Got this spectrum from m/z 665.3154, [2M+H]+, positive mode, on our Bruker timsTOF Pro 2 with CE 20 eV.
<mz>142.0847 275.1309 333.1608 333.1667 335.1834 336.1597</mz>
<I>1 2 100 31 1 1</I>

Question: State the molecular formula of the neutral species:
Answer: C18H21FN2O3
Question: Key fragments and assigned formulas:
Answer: 333.1608 C18H22FN2O3+
Question: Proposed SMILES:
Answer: CC(CC(=O)N1CC(c2cc(CO)on2)C1)Cc1cccc(F)c1
